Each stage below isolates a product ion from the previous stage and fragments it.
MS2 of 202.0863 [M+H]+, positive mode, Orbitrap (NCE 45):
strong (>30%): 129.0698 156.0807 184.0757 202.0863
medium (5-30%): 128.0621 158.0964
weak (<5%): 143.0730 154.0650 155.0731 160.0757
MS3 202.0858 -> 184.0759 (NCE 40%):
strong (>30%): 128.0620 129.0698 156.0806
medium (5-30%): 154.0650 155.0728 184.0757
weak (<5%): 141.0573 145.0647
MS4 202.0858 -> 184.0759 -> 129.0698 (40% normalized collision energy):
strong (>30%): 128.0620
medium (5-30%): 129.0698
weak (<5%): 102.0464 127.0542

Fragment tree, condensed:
C12H12NO2+ -(H2O)-> C12H10NO+ -(C2HNO)-> C10H9+
Question: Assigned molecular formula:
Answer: C12H11NO2
Question: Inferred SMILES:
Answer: c12ccccc1nc(C)c(C(=O)O)c2C
Question: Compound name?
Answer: 2,4-dimethylquinoline-3-carboxylic Acid
